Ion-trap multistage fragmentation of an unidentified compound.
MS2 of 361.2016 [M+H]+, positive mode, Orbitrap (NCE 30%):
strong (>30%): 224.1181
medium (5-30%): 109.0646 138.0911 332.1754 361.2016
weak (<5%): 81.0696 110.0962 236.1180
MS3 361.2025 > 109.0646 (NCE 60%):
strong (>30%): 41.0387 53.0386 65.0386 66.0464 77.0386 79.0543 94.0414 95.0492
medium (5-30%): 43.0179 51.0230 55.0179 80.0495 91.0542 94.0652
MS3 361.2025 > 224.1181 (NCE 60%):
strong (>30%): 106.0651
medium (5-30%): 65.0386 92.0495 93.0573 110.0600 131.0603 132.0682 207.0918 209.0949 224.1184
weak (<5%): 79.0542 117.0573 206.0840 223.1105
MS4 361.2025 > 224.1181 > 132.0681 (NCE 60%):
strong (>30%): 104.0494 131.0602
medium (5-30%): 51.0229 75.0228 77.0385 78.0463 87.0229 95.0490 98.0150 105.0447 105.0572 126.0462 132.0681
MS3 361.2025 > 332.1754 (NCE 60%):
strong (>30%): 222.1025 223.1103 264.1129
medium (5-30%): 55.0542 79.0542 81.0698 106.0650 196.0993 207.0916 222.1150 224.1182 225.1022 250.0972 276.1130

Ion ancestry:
C22H25N4O+ -(C15H16N4)-> C7H9O+
C22H25N4O+ -(C8H11NO)-> C14H14N3+ -(C6H6N)-> C8H8N2+
C22H25N4O+ -(CH3N)-> C21H22N3O+
Suggest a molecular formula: C22H24N4O
Enter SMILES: Cc1cccn2cc(-c3ccc(NC(=O)C4CC45CCNCC5)cc3)nc12
